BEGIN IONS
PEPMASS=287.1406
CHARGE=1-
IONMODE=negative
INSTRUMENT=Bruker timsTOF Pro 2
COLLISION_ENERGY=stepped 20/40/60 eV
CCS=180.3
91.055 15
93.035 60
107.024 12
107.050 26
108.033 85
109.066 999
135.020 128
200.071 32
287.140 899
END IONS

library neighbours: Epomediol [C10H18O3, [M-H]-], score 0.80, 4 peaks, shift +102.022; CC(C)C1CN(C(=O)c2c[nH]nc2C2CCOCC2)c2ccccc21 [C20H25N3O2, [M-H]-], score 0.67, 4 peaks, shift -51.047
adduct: [M-H]-
formula: C16H20N2O3
precursor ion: C16H19N2O3-
rdbe: 8
smiles: CCCn1cc(NC(=O)CCc2ccc(C)o2)ccc1=O
